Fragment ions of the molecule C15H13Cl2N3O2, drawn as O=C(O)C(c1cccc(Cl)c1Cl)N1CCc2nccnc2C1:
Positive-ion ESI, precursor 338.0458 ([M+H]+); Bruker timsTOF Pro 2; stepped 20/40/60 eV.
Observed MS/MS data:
strong (>30%): 338.046 [C15H14Cl2N3O2+] 111.000 [C6H4Cl+] 136.088 [C7H10N3+] 174.972 [C7H5Cl2O+] 107.061 [C6H7N2+] 292.040 [C14H12Cl2N3+] 134.072 [C7H8N3+]
Collision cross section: 170.4
